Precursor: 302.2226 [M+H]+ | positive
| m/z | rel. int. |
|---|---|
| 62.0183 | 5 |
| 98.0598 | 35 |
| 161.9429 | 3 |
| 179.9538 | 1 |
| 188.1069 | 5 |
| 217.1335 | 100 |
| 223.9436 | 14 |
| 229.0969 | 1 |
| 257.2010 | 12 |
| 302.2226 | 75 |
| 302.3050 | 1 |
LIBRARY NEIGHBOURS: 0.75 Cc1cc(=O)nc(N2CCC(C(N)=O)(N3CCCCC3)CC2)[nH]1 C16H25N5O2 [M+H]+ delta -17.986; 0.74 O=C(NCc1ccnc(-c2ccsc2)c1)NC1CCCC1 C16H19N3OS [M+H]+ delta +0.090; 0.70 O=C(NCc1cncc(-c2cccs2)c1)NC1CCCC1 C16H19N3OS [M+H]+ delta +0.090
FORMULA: C18H27N3O
FRAGMENTS: 257.2010 C17H25N2+, 217.1335 C13H17N2O+, 188.1069 C12H14NO+, 98.0598 C5H8NO+
SMILES: NC(=O)C1(N2CCCCC2)CCN(Cc2ccccc2)CC1
INSTRUMENT: Orbitrap ID-X
COLLISION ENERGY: NCE 20
